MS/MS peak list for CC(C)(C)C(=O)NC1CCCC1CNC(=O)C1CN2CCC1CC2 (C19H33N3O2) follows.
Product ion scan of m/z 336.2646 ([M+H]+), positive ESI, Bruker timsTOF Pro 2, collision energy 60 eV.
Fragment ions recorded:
77.039:23[C6H5+] 79.055:69[C6H7+] 81.071:138[C6H9+] 82.066:105[C5H8N+] 93.070:23[C7H9+] 94.066:50[C6H8N+] 95.050:25[C6H7O+] 95.074:139[C6H9N+] 98.097:25[C6H12N+] 102.092:32[C5H12NO+] 108.082:86[C7H10N+] 110.097:999[C7H12N+] 138.093:124[C8H12NO+] 155.119:94[C8H15N2O+] 182.155:56[C11H20NO+] 235.181:28[C14H23N2O+]
CCS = 191.6
